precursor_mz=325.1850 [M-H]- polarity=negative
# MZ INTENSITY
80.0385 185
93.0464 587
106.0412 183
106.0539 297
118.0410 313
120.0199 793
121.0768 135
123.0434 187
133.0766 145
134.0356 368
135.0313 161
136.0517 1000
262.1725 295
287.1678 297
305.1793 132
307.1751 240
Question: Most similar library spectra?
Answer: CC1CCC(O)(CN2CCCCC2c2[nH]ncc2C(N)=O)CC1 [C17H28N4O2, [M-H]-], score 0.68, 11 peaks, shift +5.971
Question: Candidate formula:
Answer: C16H24F2N4O
Question: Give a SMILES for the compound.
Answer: NC(=O)c1cn[nH]c1C1CCCCN1CC1CCC(F)(F)CC1
Question: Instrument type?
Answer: Bruker timsTOF Pro 2
Question: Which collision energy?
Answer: 60 eV
Question: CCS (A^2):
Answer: 175.0
